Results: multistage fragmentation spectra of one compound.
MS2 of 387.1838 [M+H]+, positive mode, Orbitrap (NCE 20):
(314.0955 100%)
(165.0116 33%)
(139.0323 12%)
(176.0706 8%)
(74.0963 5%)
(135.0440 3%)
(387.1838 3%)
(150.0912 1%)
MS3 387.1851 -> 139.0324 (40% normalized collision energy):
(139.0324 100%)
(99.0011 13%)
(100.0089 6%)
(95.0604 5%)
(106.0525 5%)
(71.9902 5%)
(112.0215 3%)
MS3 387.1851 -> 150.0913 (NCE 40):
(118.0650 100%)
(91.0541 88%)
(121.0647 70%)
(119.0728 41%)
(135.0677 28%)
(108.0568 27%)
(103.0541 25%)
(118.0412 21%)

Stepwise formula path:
C20H27N4O2S+ -(C14H20N2O2)-> C6H7N2S+
C20H27N4O2S+ -(C11H15N3OS)-> C9H12NO+
formula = C20H26N4O2S
smiles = CCN(CC)C(CNC(=O)c1sc2nccn2c1C)c1cccc(OC)c1
